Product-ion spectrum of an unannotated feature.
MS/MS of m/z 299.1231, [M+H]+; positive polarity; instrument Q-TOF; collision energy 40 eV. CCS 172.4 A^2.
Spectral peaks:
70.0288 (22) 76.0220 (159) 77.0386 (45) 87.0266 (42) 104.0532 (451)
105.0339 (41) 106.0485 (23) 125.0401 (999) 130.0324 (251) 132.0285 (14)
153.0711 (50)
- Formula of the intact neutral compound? C14H19FN2O2S
- What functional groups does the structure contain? urea; thioether; benzene ring; aryl fluoride
- Which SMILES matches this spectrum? CCOc1ccc(CNC(=O)N2CCSCC2)cc1F
- Which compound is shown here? N-[(4-ethoxy-3-fluorophenyl)methyl]thiomorpholine-4-carboxamide
